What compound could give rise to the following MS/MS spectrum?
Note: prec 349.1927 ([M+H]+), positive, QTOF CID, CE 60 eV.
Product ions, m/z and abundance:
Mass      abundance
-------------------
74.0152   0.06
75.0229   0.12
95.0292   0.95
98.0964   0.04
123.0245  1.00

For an [M+H]+ ion, the uncharged species has mass 349.1927 - 1.0073 = 348.1854 Da.
Of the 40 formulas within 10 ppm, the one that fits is C19H25FN2O3 (+1.4 ppm, RDBE 8).
Fragment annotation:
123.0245 C7H4FO+, loss of C12H22N2O2
98.0964 C6H12N+, loss of C13H14FNO3
95.0292 C6H4F+, loss of C13H22N2O3
75.0229 C6H3+, loss of C13H23FN2O3
74.0152 C6H2+, loss of C13H24FN2O3
Interpreted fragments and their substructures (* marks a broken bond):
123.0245 *C(=O)c1ccc(F)cc1
95.0292 *c1ccc(F)cc1
75.0229 *c1ccc(*)cc1
74.0152 *c1ccc(*)cc1
Result: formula C19H25FN2O3, SMILES CC1CN(C(=O)C2CCN(C(=O)c3ccc(F)cc3)CC2)CC(C)O1
